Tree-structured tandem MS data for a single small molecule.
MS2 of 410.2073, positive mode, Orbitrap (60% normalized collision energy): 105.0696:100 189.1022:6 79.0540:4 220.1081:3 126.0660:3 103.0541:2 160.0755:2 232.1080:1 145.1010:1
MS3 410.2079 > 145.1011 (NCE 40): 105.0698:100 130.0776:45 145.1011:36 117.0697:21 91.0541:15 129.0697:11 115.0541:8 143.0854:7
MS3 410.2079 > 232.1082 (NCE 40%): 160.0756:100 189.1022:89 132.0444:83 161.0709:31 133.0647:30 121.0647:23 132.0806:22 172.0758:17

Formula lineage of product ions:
C23H28N3O4+ -(C12H15N3O4)-> C11H13+
C23H28N3O4+ -(C11H14O2)-> C12H14N3O2+
What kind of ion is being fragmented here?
[M+H]+
Predicted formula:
C23H27N3O4
What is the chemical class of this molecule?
Benzene and substituted derivatives / Phenoxyacetic acid derivatives
Best-matching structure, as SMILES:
Cc1ccc(Cn2nc(CCCc3ccc(OC(C)(C)C(=O)O)cc3)[nH]c2=O)cc1
